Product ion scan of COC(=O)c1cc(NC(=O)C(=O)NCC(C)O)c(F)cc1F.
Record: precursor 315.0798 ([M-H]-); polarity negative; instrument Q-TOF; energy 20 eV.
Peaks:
194.0258	999	C9H5FNO3-
210.0225	61
223.0516	58
251.0489	88
251.0520	60
267.0763	139	C12H12FN2O4-
267.0805	266
295.0760	153	C13H12FN2O5-
CCS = 174.3
